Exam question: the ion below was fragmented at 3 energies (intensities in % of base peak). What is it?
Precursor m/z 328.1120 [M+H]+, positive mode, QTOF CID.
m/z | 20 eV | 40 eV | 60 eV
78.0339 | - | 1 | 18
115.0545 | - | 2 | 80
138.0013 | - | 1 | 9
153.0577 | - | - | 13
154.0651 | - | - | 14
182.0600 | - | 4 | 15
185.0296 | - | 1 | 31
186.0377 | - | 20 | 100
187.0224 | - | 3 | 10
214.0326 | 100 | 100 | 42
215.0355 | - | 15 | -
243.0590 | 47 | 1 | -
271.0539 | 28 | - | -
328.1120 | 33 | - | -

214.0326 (C12H8NOS+) is most intense at low collision energy but is overtaken by 186.0377 (C11H8NS+) at high collision energy.
{"fragments": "271.0539 C14H11N2O2S+; 243.0590 C13H11N2OS+; 214.0326 C12H8NOS+; 186.0377 C11H8NS+; 185.0296 C11H7NS+; 78.0339 C5H4N+", "formula": "C17H17N3O2S", "smiles": "C=CCNC(=O)CNC(=O)c1cccnc1Sc1ccccc1"}
